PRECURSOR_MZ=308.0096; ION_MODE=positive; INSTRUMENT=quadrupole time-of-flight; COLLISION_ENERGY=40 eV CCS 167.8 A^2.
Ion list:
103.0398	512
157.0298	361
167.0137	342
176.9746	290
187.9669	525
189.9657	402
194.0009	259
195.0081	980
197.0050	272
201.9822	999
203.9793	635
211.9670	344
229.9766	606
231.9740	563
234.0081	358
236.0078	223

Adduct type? [M+H]+. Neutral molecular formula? C11H11Cl2NO5. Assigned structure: COC(C)(C(=O)O)C(=O)Nc1cc(Cl)c(O)c(Cl)c1.
